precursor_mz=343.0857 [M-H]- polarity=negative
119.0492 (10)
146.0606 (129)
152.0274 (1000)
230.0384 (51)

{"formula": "C18H17ClN2O3", "precursor_ion": "C18H16ClN2O3-", "rdbe": "11", "smiles": "O=C(O)c1cccc(C(=O)N2CCN(c3cccc(Cl)c3)CC2)c1", "instrument": "Bruker timsTOF Pro 2", "collision_energy": "40 eV", "ccs": "193.1"}
